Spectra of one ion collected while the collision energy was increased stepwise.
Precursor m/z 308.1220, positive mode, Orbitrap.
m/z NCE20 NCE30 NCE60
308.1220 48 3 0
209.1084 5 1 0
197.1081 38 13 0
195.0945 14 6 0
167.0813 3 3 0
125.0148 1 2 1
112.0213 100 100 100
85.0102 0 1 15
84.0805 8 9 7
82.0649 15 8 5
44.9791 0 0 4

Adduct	[M+H]+
Fragments	197.1081 C10H14FN2O+, 195.0945 C10H15N2S+, 112.0213 C5H6NS+, 82.0649 C5H8N+
Formula	C15H18FN3OS
Smiles	Cc1ncsc1CN1CCC(COc2ccc(F)cn2)C1
Name	5-fluoro-2-({1-[(4-methyl-1,3-thiazol-5-yl)methyl]pyrrolidin-3-yl}methoxy)pyridine
